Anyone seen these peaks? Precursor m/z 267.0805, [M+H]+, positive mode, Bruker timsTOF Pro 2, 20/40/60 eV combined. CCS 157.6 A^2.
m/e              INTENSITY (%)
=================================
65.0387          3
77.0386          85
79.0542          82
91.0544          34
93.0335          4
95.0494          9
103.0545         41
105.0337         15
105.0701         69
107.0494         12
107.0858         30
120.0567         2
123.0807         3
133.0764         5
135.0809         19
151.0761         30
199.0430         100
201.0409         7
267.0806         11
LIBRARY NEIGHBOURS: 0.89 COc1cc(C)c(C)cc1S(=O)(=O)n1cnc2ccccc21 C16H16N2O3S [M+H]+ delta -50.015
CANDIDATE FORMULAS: C9H15FN2O4S (-1.6 ppm), C12H14N2O3S (+2.7 ppm), C9H12F2N2O5 (+6.7 ppm); 32 CHNOPSFCl formulas within 10 ppm
FORMULA: C12H14N2O3S
DIAGNOSTIC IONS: 107.0494 = hydroxybenzyl, 91.0544 = benzyl/tropylium, 77.0386 = phenyl
SMILES: CCc1ccc(OC)c(S(=O)(=O)n2ccnc2)c1
